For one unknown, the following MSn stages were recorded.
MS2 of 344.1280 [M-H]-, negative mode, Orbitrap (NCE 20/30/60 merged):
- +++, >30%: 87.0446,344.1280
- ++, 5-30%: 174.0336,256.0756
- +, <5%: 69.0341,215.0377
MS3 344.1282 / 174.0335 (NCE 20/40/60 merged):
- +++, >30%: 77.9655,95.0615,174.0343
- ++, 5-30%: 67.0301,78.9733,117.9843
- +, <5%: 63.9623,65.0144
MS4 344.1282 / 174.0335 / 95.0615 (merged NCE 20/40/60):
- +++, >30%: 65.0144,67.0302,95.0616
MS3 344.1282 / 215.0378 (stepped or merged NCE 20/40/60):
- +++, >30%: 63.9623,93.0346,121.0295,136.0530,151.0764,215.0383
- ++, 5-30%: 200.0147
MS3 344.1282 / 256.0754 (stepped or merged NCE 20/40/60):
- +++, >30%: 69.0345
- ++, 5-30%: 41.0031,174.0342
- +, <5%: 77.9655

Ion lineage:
C14H22N3O5S-, minus C9H14O3 gives C5H8N3O2S-, minus HNO2S gives C5H7N2-
C14H22N3O5S-, minus C5H11N3O gives C9H11O4S-
C14H22N3O5S-, minus C4H8O2 gives C10H14N3O3S-
1. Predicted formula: C14H23N3O5S
2. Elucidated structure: CCn1cc(S(=O)(=O)N2CCC(O)(C(C)(C)C(=O)O)CC2)cn1
